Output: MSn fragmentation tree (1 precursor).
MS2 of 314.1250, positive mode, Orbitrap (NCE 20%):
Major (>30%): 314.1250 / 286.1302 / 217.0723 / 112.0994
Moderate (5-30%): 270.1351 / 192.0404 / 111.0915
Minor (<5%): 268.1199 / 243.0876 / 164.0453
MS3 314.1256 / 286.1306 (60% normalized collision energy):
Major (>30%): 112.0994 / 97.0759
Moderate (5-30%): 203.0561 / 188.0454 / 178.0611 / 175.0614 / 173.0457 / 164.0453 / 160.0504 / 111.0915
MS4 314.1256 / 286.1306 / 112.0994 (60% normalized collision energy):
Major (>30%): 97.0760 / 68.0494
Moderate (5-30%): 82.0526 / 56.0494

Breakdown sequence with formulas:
C15H16N5O3+, minus CO gives C14H16N5O2+, minus C8H4N3O2 gives C6H12N2+
ADDUCT	[M+H]+
FORMULA	C15H15N5O3
SMILES	O=C(c1cc2c(=O)nc[nH]c2cn1)N1CCN(C2CC2)C(=O)C1
